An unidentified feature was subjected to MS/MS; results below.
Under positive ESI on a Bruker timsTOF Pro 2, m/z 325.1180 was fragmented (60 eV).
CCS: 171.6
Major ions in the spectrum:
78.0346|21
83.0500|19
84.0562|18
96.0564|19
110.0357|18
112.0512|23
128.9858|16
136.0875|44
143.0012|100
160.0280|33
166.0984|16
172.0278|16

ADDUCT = [M+H]+
FORMULA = C13H17ClN6O2
SMILES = C1(CNc2nc(OC)ncc2Cl)CCOC1c1nnc(C)[nH]1
